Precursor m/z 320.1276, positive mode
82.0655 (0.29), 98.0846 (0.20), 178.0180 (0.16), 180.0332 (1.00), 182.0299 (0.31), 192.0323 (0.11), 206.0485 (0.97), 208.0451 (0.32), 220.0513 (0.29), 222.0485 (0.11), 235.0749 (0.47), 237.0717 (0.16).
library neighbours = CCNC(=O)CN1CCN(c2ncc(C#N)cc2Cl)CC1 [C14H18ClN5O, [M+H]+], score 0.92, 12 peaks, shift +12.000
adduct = [M+H]+
candidate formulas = C15H18ClN5O (+1.1 ppm), C9H19F2N3O7 (+3.8 ppm), C10H18ClF4N5 (+5.1 ppm), C12H22ClN5OS (-9.5 ppm); 51 CHNOPSFCl formulas within 10 ppm
formula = C15H18ClN5O
groups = amide, tertiary amine, nitrile, pyridine, piperazine, aryl chloride
smiles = c1c(C#N)cnc(N2CCN(CC(=O)NCC=C)CC2)c1Cl
instrument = Bruker timsTOF Pro 2
collision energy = 40 eV
ccs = 182.0
